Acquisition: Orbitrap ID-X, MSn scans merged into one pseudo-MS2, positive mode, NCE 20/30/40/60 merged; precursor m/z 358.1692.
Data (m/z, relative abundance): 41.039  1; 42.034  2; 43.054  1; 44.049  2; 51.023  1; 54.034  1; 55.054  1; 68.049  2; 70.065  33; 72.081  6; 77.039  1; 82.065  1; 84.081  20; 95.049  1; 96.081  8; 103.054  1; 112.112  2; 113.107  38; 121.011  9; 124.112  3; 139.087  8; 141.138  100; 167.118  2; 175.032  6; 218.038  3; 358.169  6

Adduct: [M+H]+
Formula: C18H23N5OS
Smiles: O=C(NCc1nnc(-c2ccccc2)s1)N1CCC(N2CCCC2)C1
